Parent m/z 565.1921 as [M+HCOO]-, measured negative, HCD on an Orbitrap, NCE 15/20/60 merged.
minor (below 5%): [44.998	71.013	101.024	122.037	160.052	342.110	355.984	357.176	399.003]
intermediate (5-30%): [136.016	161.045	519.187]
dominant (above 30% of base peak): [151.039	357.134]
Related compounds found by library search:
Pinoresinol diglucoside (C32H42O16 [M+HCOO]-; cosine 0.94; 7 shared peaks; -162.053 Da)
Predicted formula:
C26H32O11
Which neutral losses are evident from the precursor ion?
CH2O2 (formic acid from the adduct) to 519.187
What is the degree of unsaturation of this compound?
11
What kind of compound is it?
Lignans, neolignans and related compounds > Lignan glycosides
Predicted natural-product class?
Shikimates and Phenylpropanoids > Lignans
Substructure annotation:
phenol, alcohol, methoxy, glycoside, benzene ring
Structure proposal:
O(C)c1cc(C2OCC3C(c4ccc(O)c(OC)c4)OCC23)ccc1OC1OC(CO)C(O)C(O)C1O
What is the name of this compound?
Epipinoresinol-4'-O-|A-D-glucoside
